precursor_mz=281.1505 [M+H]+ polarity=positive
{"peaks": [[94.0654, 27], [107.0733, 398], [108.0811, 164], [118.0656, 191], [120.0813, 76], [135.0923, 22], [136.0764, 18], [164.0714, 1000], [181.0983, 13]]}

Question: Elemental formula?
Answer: C14H20N2O4
Question: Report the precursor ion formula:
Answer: C14H21N2O4+
Question: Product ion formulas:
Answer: 164.0714 C9H10NO2+; 118.0656 C8H8N+; 107.0733 C7H9N+
Question: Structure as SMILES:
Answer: Cc1cc(CC(NC(=O)OC(C)(C)C)C(=O)O)ccn1
Question: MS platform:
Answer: Orbitrap ID-X
Question: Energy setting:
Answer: NCE 60%
